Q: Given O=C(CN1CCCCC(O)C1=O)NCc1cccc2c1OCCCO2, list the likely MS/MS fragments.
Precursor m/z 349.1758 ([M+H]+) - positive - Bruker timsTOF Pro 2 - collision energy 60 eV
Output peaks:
67.0545 = 0.16
70.0654 = 0.35
77.0388 = 0.45
79.0543 = 0.25
85.0649 = 0.48
105.0340 = 0.17
107.0493 = 0.18
114.0915 = 1.00
123.0442 = 0.20
135.0443 = 0.93
163.0757 = 0.22
